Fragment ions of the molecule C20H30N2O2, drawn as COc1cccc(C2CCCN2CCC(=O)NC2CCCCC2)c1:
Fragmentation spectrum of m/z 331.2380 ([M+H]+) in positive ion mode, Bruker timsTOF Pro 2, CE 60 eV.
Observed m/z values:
91.0542   56 <C7H7+>
105.0699   12 <C8H9+>
107.0492   15 <C7H7O+>
119.0495   11 <C8H7O+>
121.0652   100 <C8H9O+>
128.0621   13 <C10H8+>
129.0700   18 <C10H9+>
131.0497   15 <C9H7O+>
146.0732   40 <C10H10O+>
158.0730   18 <C11H10O+>
161.0970   49 <C11H13O+>
173.0964   11 <C12H13O+>
